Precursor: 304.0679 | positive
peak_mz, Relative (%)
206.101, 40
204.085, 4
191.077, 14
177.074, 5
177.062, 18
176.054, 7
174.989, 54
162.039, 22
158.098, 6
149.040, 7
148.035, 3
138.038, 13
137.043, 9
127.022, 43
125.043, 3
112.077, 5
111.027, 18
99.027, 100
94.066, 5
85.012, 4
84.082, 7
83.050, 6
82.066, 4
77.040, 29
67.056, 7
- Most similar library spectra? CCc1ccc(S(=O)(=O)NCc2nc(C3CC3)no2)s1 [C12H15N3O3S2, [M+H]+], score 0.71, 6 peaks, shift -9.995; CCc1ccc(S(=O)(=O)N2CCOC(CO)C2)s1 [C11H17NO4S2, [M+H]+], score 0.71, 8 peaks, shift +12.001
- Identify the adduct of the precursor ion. [M+H]+
- Candidate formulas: C12H17NO4S2 (+2.4 ppm), C15H14ClN3S (+3.1 ppm), C8H16F2N3O3PS (-3.9 ppm); 53 CHNOPSFCl formulas within 10 ppm
- Chemical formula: C12H17NO4S2
- Fragment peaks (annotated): 174.989 C6H7O2S2+, 99.027 C5H7S+, 77.040 C6H5+
- Anyone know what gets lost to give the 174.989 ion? C6H11NO2
- Rings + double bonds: 5
- What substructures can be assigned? carboxylic acid; sulfonamide; pyrrolidine; thiophene
- Which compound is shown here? rac-(3R,4R)-1-[(5-ethylthiophen-2-yl)sulfonyl]-4-methylpyrrolidine-3-carboxylic acid
- Any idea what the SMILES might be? CCc1ccc(S(=O)(=O)N2CC(C)C(C(=O)O)C2)s1
- Instrument: Bruker timsTOF Pro 2
- CE: 40 eV
- Collision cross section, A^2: 162.6
